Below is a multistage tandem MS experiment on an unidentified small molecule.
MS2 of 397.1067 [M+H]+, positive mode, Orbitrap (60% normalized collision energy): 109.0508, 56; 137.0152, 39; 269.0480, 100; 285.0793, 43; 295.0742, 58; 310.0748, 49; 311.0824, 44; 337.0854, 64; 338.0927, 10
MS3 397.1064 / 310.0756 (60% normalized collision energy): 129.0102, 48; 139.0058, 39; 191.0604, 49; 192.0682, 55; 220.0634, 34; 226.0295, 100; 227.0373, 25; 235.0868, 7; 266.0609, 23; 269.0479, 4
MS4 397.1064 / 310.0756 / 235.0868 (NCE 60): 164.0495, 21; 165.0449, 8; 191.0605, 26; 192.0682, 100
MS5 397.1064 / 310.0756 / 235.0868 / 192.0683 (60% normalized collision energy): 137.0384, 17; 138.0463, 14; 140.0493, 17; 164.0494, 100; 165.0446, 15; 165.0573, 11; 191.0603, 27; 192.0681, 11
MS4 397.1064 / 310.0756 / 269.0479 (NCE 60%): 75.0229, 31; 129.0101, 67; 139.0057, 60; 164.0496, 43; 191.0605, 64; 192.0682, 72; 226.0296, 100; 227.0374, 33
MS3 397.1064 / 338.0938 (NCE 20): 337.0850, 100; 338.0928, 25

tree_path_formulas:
C20H18ClN4O3+, minus C3H5NO2 gives C17H13ClN3O+, minus C2H3N gives C15H10ClN2O+
Formula	C20H17ClN4O3
Smiles	COc1ccc2c(c1)C(c1ccc(Cl)cc1)=NC(CC(=O)O)c1nnc(C)n1-2
Name	I-BET762 carboxylic acid
